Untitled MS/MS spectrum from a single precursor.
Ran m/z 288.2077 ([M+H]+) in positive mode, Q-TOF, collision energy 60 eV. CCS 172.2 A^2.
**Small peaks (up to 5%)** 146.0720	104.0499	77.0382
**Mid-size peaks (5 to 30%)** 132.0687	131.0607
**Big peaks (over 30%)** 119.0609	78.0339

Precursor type [M+H]+; M(neutral) = 288.2077 - 1.0073 = 287.2004 Da.
Q: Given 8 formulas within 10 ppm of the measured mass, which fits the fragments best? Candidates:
C17H25N3O +2.3 ppm, 100%
C15H30NO2P -3.5 ppm, 75%
C16H30ClNO -4.1 ppm, 68%
C10H22FN9 +7.7 ppm, 32%
Of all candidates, C17H25N3O explains the product ions best (+2.3 ppm, RDBE 7).
Can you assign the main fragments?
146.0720 C8H8N3+, loss of C9H18O
132.0687 C8H8N2+, loss of C9H18NO
131.0607 C8H7N2+, loss of C9H19NO
119.0609 C7H7N2+, loss of C10H19NO
78.0339 C5H4N+, loss of C12H22N2O
Verdict: CC(C)(C)C1OCCC1CNCc1cccc2nccn12 (formula C17H25N3O).
